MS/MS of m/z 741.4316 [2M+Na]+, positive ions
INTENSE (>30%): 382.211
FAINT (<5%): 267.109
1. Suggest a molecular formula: C20H29N3O3
2. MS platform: Bruker timsTOF Pro 2
3. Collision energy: 20/40/60 eV combined
4. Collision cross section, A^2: 263.2
